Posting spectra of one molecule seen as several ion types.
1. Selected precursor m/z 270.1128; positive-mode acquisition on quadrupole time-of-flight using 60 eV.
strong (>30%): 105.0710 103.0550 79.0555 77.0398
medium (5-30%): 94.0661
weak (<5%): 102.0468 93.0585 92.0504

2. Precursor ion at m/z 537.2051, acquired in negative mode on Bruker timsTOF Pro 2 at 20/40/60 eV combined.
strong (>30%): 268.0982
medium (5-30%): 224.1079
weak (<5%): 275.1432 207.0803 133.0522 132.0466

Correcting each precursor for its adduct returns 269.1055 from 270.1128 as [M+H]+, 269.1062 from 537.2051 as [2M-H]-.
Q: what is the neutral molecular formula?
C16H15NO3
Which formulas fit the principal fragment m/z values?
from the [2M-H]- precursor, 268.0982 C16H14NO3-, 224.1079 C15H14NO-
Report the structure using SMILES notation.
Cc1ccc(CC(=O)Nc2ccc(C(=O)O)cc2)cc1
Structure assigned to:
4-[2-(4-methylphenyl)acetamido]benzoic acid
